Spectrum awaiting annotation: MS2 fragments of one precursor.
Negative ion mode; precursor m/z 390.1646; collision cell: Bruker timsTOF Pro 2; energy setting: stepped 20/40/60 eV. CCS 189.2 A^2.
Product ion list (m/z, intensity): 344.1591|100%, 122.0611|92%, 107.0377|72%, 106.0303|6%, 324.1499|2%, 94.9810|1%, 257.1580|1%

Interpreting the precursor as [M+HCOO]- gives M = 390.1646 - 44.9982, i.e. 345.1664 Da.
Taking C16H22F3N3O2 from the 45 candidates at 10 ppm (0.0 ppm error, RDBE 6).
Main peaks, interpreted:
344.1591 C16H21F3N3O2-, loss of formic acid from the adduct (CH2O2)
122.0611 C7H8NO-, loss of C10H15F3N2O3
107.0377 C6H5NO-, loss of C11H18F3N2O3
106.0303 C6H4NO-, loss of C11H19F3N2O3
The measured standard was 2-(5-methoxypyridin-2-yl)-N-{[1-(2,2,2-trifluoroethyl)piperidin-3-yl]methyl}acetamide (C16H22F3N3O2), SMILES COc1ccc(CC(=O)NCC2CCCN(CC(F)(F)F)C2)nc1.
